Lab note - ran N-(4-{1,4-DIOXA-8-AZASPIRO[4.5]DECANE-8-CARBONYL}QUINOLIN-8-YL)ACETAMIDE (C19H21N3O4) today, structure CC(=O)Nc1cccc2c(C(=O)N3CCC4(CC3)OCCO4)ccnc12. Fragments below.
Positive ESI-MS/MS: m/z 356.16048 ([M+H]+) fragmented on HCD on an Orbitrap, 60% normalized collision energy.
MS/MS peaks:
169.07603 100% "C11H9N2+" / 145.07596 95% "C9H9N2+" / 314.15008 73% "C17H20N3O3+" / 83.04904 46% "C5H7O+" / 99.04397 20% "C5H7O2+" / 171.05534 19% "C10H7N2O+" / 197.07098 16% "C12H9N2O+" / 143.06033 16% "C9H7N2+"
